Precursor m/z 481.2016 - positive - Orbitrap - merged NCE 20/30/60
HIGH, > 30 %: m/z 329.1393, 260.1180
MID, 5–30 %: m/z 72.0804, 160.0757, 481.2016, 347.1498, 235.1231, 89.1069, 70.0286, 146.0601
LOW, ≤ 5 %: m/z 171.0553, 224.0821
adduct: [M+H]+
neutral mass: 480.1944
fragments: 224.0821 C13H10N3O+; 171.0553 C10H7N2O+; 146.0601 C9H8NO+; 89.1069 C4H13N2+; 72.0804 C4H10N+
formula: C24H28N6O3S
rdbe: 14
groups: tertiary amine, aniline nitrogen, sulfonamide, benzene ring, indole, pyrimidine
smiles: Cc1cc2cc(Oc3ccnc(Nc4cccc(CS(=O)(=O)NCCN(C)C)c4)n3)ccc2[nH]1
name: Sulfatinib
